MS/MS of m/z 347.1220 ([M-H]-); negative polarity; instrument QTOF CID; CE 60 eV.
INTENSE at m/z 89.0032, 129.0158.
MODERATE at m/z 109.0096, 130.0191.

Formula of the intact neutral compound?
C18H18F2N2O3
Interpreted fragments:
129.0158 C6H3F2O-, 109.0096 C6H2FO-, 89.0032 C6HO-
What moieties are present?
carboxylic acid, tertiary amine, benzene ring, pyridine, piperidine, aryl fluoride
Propose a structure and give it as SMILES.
O=C(O)c1cccnc1CN1CCC(Oc2ccc(F)cc2F)CC1
